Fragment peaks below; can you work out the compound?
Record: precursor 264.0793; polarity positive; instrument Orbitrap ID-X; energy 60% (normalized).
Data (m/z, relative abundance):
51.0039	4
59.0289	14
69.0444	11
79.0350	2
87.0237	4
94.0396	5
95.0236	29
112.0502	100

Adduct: [M+H]+
Precursor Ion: C9H12F2N3O4+
Formula: C9H11F2N3O4
Rdbe: 5
Class: Pyrimidine nucleosides / Pyrimidine 2-deoxyribonucleosides
Name: gemcitabine
Smiles: Nc1ccn(C2OC(CO)C(O)C2(F)F)c(=O)n1
Main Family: Trichocomaceae
